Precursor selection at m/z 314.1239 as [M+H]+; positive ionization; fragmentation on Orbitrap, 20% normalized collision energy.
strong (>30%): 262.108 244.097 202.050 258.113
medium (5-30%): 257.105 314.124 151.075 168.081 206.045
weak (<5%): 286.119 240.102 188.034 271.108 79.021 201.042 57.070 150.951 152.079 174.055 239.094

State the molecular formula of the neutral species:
C15H15N5O3
Write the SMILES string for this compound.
CCCCn1c(=O)c(C(=O)c2nn[nH]n2)c(O)c2ccccc21
